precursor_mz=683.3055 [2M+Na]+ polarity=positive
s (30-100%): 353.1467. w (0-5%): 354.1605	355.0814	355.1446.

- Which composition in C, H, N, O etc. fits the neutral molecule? C18H22N2O4
- Major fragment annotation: 353.1467 C18H22N2NaO4+
- How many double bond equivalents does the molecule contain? 9
- Instrument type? Bruker timsTOF Pro 2
- CE: 20 eV
- Collision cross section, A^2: 253.3
